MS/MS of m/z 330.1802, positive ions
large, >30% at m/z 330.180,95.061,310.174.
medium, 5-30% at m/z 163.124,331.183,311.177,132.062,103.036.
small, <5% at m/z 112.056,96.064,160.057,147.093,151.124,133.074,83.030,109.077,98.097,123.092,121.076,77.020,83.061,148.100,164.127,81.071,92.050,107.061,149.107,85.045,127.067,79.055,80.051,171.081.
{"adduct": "[M+H]+", "formula": "C16H22F3N3O", "fragments": "310.174 C16H22F2N3O+; 160.057 C7H8F2NO+; 132.062 C6H8F2N+; 103.036 C5H5F2+", "rdbe": "6", "smiles": "N1(C(=O)CC2(C(F)(F)F)CC2)CC(c2cnn(C)c2)C(C)(C)C1", "instrument": "Bruker timsTOF Pro 2", "collision_energy": "stepped 20/40/60 eV"}
